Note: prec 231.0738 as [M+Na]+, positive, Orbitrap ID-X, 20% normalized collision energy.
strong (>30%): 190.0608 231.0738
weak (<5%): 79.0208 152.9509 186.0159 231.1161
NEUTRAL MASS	208.0848
FORMULA	C10H12N2O3
SMILES	CN(C)C(=O)Nc1cccc(C(=O)O)c1
NAME	3-[(dimethylcarbamoyl)amino]benzoic acid
